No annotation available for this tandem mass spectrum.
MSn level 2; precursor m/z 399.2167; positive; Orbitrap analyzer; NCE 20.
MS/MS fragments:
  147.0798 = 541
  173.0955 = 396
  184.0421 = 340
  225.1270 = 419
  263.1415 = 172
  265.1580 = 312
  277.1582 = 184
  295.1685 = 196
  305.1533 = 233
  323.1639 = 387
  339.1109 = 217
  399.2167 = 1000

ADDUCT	[M+H-H2O]+
FORMULA	C24H32O6
GROUPS	ketone, alcohol, steroid-type tetracycle
SMILES	CC1(C)OC2CC3C4CCC5=CC(=O)C=CC5(C)C4C(O)CC3(C)C2(C(=O)CO)O1
NAME	Desonide
